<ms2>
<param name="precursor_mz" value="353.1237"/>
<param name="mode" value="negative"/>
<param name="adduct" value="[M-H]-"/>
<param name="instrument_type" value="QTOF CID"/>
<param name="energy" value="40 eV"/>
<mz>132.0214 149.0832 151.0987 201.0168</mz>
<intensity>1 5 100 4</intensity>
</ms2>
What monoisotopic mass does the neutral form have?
354.1304
Formula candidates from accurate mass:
C19H19FN4S (-1.3 ppm), C16H17F3N4O2 (+1.7 ppm), C12H19N8O3P (-2.2 ppm), C13H21F3N4O2S (-7.8 ppm), C9H22F3N4O5P (+8.4 ppm); 85 CHNOPSFCl formulas within 10 ppm
State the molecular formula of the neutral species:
C16H17F3N4O2
The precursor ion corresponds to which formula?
C16H16F3N4O2-
Report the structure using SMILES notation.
FC(F)(F)Oc1ccc(CC(=O)N2CCC(c3nnc[nH]3)CC2)cc1
